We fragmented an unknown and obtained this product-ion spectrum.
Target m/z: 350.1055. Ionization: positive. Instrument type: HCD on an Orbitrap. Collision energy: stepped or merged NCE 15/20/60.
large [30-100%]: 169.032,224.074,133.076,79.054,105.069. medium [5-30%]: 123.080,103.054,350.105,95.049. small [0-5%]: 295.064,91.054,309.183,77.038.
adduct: [M+H]+
formula: C17H19NO5S
groups: sulfonamide, benzene ring
smiles: CCc1ccc(S(=O)(=O)N2CC(Oc3cc(C)oc(=O)c3)C2)cc1
